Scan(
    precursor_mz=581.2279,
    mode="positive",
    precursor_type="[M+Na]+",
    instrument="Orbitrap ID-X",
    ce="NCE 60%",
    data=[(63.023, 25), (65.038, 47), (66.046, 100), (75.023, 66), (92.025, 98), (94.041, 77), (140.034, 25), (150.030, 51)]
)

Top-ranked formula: C30H31FN6O4. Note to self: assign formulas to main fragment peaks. 75.023 C6H3+. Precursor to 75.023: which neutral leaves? C24H28FN6NaO4.
